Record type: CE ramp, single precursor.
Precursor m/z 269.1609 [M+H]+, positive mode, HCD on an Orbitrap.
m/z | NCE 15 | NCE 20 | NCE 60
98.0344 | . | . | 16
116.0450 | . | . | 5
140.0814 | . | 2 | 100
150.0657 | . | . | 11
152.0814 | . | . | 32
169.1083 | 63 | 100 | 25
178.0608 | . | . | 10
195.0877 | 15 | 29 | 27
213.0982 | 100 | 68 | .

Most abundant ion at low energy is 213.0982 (C8H13N4O3+); at high energy it is 140.0814 (C6H10N3O+).
- Interpreted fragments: 213.0982 C8H13N4O3+; 195.0877 C8H11N4O2+; 169.1083 C7H13N4O+; 152.0814 C7H10N3O+; 150.0657 C7H8N3O+; 140.0814 C6H10N3O+; 98.0344 C3H4N3O+
- Formula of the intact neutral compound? C12H20N4O3
- SMILES: [nH]1nc(C2CCCN(C(=O)OC(C)(C)C)C2)[nH]c1=O
